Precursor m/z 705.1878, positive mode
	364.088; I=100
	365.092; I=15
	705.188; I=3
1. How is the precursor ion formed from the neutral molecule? [2M+Na]+
2. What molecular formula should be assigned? C15H14F3N3O3
3. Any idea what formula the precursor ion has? C30H28F6N6NaO6+
4. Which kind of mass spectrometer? Bruker timsTOF Pro 2
5. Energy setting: 20 eV
6. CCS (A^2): 236.3
